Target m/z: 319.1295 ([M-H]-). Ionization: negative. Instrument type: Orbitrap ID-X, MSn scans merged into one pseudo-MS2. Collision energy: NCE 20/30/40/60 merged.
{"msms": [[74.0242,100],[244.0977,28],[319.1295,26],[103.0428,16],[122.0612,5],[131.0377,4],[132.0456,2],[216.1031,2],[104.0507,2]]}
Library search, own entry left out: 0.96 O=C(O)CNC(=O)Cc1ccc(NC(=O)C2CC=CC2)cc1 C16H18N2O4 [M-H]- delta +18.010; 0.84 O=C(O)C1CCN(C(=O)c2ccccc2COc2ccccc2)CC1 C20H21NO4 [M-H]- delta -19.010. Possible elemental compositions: C16H20N2O5 (-1.4 ppm), C10H21N6O4P (+1.8 ppm), C11H20F4N2O4 (+2.7 ppm), C22H18F2 (-2.8 ppm); 24 CHNOPSFCl formulas within 5 ppm. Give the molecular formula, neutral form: C16H20N2O5. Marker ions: 74.0242 = glycinate. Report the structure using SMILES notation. O=C(O)CNC(=O)Cc1ccc(NC(=O)C2CCCCO2)cc1.
